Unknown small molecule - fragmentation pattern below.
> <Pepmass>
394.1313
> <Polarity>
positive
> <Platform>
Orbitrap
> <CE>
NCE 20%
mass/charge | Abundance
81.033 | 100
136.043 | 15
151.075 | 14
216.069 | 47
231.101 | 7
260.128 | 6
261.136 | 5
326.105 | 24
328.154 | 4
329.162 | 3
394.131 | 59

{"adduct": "[M+H]+", "neutral_mass": "393.1246", "formula": "C19H23NO6S", "groups": "amide; methoxy; benzene ring; pyrrolidine; furan", "smiles": "COc1ccc(CC(=O)N2CCC(S(=O)(=O)Cc3ccco3)C2)cc1OC"}
